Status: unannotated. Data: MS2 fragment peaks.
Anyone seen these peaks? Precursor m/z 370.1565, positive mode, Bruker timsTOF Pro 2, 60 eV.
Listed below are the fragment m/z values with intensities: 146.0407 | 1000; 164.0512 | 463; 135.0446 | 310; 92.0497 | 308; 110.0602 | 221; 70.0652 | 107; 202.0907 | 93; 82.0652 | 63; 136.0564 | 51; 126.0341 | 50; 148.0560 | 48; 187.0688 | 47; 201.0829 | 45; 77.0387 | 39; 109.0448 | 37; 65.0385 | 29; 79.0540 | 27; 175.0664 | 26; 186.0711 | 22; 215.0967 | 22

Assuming [M+H]+, subtracting the adduct gives 370.1565 - 1.0073 = 369.1492 Da for the neutral.
Taking C20H20FN3O3 from the 78 candidates at 10 ppm (+1.0 ppm error, RDBE 12).
Observed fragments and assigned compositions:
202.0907 C12H11FN2+, loss of C8H10NO3
164.0512 C9H7FNO+, loss of C11H14N2O2
146.0407 C9H5FN+, loss of C11H16N2O3
136.0564 C8H7FN+, loss of C12H14N2O3
135.0446 C8H7O2+, loss of C12H14FN3O
110.0602 C6H8NO+, loss of C14H13FN2O2
92.0497 C6H6N+, loss of C14H15FN2O3
82.0652 C5H8N+, loss of C15H13FN2O3
70.0652 C4H8N+, loss of C16H13FN2O3; pyrrolinium (proline/pyrrolidine immonium)
Suggested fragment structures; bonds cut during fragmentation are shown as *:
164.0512 *C1CC(=O)Nc2cc(F)ccc21
110.0602 *OCc1ccccn1
92.0497 *Cc1ccccn1
70.0652 *C1CCN(*)C1
Solution: 7-fluoro-4-{3-[(pyridin-2-yl)methoxy]pyrrolidine-1-carbonyl}-1,2,3,4-tetrahydroquinolin-2-one (C20H20FN3O3), SMILES O=C1CC(C(=O)N2CCC(OCc3ccccn3)C2)c2ccc(F)cc2N1.
